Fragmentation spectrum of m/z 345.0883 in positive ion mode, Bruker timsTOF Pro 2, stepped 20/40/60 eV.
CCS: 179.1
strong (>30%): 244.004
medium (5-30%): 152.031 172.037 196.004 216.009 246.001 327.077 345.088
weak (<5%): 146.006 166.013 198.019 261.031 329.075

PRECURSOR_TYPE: [M+H]+
Neutral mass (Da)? 344.0806
Formula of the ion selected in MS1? C15H16F3N2O2S+
MS2 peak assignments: 327.077 C15H14F3N2OS+; 261.031 C10H8F3N2OS+; 244.004 C10H5F3NOS+; 216.009 C9H5F3NS+
Losses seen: H2O (water) to 327.077
Molecular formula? C15H15F3N2O2S
SMILES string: Cc1c(C(=O)NCC2(O)CCC2)sc2nc(C(F)(F)F)ccc12
